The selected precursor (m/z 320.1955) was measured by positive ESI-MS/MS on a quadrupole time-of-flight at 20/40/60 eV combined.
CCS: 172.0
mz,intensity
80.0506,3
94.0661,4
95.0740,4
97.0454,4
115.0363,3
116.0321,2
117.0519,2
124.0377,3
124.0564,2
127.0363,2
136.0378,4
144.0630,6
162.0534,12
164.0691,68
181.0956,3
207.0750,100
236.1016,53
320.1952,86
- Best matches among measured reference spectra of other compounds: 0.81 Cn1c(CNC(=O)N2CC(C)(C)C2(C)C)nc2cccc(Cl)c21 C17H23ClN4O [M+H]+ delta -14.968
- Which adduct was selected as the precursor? [M+H]+
- what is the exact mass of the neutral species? 319.1871
- Proposed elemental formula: C15H24F3N3O
- Fragmentation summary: 236.1016 C9H13F3N3O+; 207.0750 C8H10F3N2O+; 164.0691 C7H9F3N+; 162.0534 C7H7F3N+; 136.0378 C5H5F3N+; 95.0740 C6H9N+
- Which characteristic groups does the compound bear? secondary amine, urea, piperidine, pyrrolidine, trifluoromethyl
- SMILES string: CC1(C)CN(C(=O)NCC23CNCC2(C(F)(F)F)C3)C1(C)C
